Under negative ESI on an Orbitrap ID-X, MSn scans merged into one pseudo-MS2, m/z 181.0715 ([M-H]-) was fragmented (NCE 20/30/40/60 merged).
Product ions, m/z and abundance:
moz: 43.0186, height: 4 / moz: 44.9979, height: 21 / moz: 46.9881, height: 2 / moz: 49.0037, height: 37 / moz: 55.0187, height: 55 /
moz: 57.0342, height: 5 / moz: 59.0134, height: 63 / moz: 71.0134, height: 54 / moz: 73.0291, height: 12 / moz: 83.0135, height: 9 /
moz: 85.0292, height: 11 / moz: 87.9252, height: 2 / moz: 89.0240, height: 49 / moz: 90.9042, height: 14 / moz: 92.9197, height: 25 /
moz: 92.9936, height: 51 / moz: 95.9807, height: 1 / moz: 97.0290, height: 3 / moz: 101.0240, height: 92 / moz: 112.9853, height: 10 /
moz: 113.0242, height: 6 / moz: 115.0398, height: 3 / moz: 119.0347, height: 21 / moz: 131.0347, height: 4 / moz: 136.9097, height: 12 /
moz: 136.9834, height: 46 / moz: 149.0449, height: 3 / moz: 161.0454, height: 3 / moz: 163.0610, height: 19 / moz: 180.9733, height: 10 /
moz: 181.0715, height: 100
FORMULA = C6H14O6
FRAGMENTS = 163.0610 C6H11O5-, 119.0347 C4H7O4-, 101.0240 C4H5O3-, 89.0240 C3H5O3-, 73.0291 C3H5O2-, 71.0134 C3H3O2-, 59.0134 C2H3O2-, 55.0187 C3H3O-
NP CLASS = Carbohydrates / Saccharides / Monosaccharides
SMILES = OCC(O)C(O)C(O)C(O)CO
REPORTED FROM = Theonella swinhoei, Aronia melanocarpa, among others
